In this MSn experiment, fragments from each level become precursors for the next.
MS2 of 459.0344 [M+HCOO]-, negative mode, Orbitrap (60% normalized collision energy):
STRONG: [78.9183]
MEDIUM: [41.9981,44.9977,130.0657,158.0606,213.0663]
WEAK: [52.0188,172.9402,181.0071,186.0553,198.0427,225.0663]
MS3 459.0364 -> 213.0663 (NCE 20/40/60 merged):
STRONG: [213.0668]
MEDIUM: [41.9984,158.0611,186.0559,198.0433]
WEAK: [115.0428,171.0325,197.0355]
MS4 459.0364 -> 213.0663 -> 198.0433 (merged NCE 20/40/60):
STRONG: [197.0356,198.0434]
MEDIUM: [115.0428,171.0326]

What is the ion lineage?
C21H17BrFN2O4- -(C9H8BrFO2)-> C12H9N2O2- -(CH3)-> C11H6N2O2-
formula: C20H16BrFN2O2
smiles: Cn1cc(C(=O)NC2CC2c2ccc(Br)c(F)c2)c2ccccc2c1=O
name: N-[(1R,2S)-2-(4-bromo-3-fluorophenyl)cyclopropyl]-2-methyl-1-oxo-1,2-dihydroisoquinoline-4-carboxamide
